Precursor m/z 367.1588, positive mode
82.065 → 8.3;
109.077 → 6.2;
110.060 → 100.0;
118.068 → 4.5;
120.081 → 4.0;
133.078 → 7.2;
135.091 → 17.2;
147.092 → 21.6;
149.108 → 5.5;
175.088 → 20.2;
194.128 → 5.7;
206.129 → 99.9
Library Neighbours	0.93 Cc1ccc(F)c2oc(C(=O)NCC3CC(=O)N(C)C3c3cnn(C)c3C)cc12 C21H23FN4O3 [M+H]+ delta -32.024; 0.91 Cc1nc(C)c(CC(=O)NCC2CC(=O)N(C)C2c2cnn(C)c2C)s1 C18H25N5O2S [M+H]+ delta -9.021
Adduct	[M+H]+
Formula	C17H20F2N4O3
Fragments	194.128 C10H16N3O+, 147.092 C9H11N2+, 135.091 C8H11N2+, 110.060 C6H8NO+, 82.065 C5H8N+
Smiles	Cc1c(C2C(CNC(=O)c3ccc(C(F)F)o3)CC(=O)N2C)cnn1C
Instrument	Bruker timsTOF Pro 2
Collision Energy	20/40/60 eV combined
Ccs	182.3
